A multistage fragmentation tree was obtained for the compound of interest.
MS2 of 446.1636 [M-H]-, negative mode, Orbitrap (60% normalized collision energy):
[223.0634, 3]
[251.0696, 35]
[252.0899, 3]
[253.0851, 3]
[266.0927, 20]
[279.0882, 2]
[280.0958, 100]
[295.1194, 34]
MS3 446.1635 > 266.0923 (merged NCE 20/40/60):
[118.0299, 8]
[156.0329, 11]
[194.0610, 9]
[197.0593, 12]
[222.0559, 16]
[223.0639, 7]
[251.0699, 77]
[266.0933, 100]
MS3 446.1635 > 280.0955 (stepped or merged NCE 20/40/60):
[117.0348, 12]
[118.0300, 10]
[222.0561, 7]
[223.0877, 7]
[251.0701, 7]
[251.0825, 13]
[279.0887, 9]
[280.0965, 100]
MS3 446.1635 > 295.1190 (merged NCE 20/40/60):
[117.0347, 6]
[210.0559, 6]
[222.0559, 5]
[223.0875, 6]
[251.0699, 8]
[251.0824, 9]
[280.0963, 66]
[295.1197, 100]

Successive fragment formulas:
C24H21FN5O3- -(C9H9FN2O)-> C15H12N3O2-
C24H21FN5O3- -(C9H9FNO)-> C15H12N4O2-
C24H21FN5O3- -(C8H6FNO)-> C16H15N4O2-
1. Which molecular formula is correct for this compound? C24H22FN5O3
2. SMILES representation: N1(C(=O)NCc2cccc(F)c2)CCc2nc3cc(-c4ccc(OC)cc4)[nH]n3c(=O)c2C1
